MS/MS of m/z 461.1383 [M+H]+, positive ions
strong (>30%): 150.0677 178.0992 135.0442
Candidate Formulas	C22H24N2O7S (+1.3 ppm), C16H23ClFN8O3P (+1.5 ppm), C20H26F2N2O4S2 (+1.8 ppm), C13H25ClN6O10 (-2.3 ppm); 165 CHNOPSFCl formulas within 5 ppm
Formula	C22H24N2O7S
Precursor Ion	C22H25N2O7S+
Class	Isoindoles and derivatives / Isoindolines
Smiles	C1(=O)c2c(NC(C)=O)cccc2C(=O)N1C(CS(C)(=O)=O)c1ccc(OC)c(OCC)c1
Name	Apremilast
Instrument	Orbitrap ID-X
Collision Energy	NCE 60
